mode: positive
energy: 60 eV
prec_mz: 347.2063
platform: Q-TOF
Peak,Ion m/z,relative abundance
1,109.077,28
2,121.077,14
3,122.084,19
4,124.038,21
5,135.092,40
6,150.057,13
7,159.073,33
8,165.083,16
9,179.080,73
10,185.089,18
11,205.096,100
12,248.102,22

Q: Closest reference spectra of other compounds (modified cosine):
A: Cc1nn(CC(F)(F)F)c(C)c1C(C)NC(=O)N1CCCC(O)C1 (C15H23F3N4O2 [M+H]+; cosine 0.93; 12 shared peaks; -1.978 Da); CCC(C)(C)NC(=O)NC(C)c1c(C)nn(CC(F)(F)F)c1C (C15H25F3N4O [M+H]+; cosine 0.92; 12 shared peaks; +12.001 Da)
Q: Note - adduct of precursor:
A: [M+H]+
Q: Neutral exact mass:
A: 346.1980
Q: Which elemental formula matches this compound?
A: C16H25F3N4O
Q: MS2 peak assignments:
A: 248.102 C10H13F3N3O+; 205.096 C9H12F3N2+; 179.080 C7H10F3N2+; 109.077 C6H9N2+
Q: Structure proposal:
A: C(C)(C)N(C(=O)NC(C)c1c(C)nn(CC(F)(F)F)c1C)C1CC1
